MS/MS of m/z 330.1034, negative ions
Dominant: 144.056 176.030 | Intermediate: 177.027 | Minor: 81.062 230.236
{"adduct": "[M-H]-", "formula": "C15H17N5O2S", "precursor_ion": "C15H16N5O2S-", "fragments": "176.030 C8H6N3S-", "smiles": "CC(Sc1nncn1-c1ccccc1)C(=O)NC(=O)NC1CC1", "instrument": "Bruker timsTOF Pro 2", "collision_energy": "40 eV", "ccs": "181.9"}
